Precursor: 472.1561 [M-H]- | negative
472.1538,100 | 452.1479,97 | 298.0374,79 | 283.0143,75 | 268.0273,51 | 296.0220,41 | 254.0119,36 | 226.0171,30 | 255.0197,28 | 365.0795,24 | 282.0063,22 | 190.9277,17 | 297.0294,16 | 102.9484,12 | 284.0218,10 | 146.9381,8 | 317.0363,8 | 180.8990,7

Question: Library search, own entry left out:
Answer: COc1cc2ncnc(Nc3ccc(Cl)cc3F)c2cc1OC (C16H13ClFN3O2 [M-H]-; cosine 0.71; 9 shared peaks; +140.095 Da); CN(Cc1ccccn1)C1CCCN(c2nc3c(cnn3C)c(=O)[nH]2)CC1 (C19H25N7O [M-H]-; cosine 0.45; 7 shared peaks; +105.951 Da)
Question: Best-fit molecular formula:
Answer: C23H25ClFN5O3
Question: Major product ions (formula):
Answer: 452.1479 C23H23ClN5O3-, 365.0795 C19H14ClN4O2-, 282.0063 C14H5ClN3O2-
Question: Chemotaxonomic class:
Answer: Amino acids, peptides, and analogues
Question: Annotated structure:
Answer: CNC(=O)CN1CCC(Oc2cc3c(Nc4cccc(Cl)c4F)ncnc3cc2OC)CC1
Question: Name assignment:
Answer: Sapitinib
Question: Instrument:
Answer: Orbitrap ID-X
Question: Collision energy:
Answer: NCE 20/30/60 merged
